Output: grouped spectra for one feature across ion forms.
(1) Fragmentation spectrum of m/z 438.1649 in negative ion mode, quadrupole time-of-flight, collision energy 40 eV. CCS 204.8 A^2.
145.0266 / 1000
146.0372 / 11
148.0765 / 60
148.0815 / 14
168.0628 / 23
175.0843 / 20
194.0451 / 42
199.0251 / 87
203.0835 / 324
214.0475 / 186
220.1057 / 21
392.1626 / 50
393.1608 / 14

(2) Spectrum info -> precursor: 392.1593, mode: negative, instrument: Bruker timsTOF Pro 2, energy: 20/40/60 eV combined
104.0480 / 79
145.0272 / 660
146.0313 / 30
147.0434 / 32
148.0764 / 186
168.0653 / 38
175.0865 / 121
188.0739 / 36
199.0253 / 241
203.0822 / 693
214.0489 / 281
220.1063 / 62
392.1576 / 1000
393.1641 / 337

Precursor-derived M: 393.1667 from 438.1649 as [M+HCOO]-; 393.1666 from 392.1593 as [M-H]-.
formula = C20H22F3N3O2
fragments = from the [M+HCOO]- precursor, 392.1626 C20H21F3N3O2-, 199.0251 C9H4F3NO-, 148.0765 C9H10NO-, 145.0266 C7H4F3-
smiles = CC(NC(=O)NCc1ccc(C(=O)N(C)C)cc1)c1ccc(C(F)(F)F)cc1
name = N,N-dimethyl-4-[({[(1R)-1-[4-(trifluoromethyl)phenyl]ethyl]carbamoyl}amino)methyl]benzamide
